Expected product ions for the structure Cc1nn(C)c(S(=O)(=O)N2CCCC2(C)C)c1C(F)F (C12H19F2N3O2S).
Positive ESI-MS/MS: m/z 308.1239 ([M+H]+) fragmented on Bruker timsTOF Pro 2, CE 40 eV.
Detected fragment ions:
97.0767: 3
127.0674: 34
131.0418: 3
143.0617: 5
145.0579: 4
146.0663: 5
147.0737: 60
186.0340: 6
191.0290: 5
209.0201: 9
218.0401: 13
226.0461: 100
